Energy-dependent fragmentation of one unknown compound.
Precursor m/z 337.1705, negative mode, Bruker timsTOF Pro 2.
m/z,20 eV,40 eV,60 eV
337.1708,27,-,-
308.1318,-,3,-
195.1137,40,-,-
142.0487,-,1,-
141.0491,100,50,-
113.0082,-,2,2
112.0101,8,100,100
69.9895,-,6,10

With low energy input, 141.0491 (C6H9N2S-) is the prominent product ion; with high energy input, 112.0101 (C4H4N2S-) is.
Adduct: [M-H]-
Formula: C16H26N4O2S
Smiles: CCNc1nc(C)c(C(=O)NCCNC(=O)CC2CCCC2)s1
